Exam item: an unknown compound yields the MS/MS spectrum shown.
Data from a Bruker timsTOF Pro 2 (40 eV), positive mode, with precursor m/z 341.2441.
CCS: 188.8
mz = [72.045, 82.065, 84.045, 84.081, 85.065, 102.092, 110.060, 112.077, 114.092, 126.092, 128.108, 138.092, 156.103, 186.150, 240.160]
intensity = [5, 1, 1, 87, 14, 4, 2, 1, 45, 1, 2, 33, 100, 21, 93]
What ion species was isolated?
[M+H]+
Monoisotopic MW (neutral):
340.2362
Annotated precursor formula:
C18H33N2O4+
Which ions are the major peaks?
240.160 C13H22NO3+, 156.103 C8H14NO2+, 138.092 C8H12NO+, 114.092 C6H12NO+, 84.081 C5H10N+
Which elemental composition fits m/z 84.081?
C5H10N+
What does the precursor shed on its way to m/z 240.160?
C5H11NO
Informative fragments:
84.081 = tetrahydropyridinium (piperidine type)
Deduce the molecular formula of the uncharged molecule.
C18H32N2O4
What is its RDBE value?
4
What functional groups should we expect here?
amide; piperidine
Structure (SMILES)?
CC(C)(C)C(=O)NCCC(=O)N1CCC(OCC2CCCO2)CC1
